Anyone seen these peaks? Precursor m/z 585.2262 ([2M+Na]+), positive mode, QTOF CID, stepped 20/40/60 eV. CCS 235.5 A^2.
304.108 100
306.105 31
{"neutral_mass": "281.1183", "formula": "C15H20ClNO2", "precursor_ion": "C30H40Cl2N2NaO4+", "rdbe": "6"}
